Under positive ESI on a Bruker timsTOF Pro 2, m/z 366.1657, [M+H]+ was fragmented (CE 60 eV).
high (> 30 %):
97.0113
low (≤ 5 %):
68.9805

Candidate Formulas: C18H24FN3O2S (+3.0 ppm), C12H26F3N3O4S (-3.3 ppm), C14H24FN3O7 (-3.8 ppm), C20H25ClFNO2 (+7.2 ppm), C14H28Cl2F3N3 (-7.7 ppm); 68 CHNOPSFCl formulas within 10 ppm
Formula: C18H24FN3O2S
Smiles: Cc1noc(C)c1CC(=O)N(C)CC1CC(F)CN1Cc1cccs1
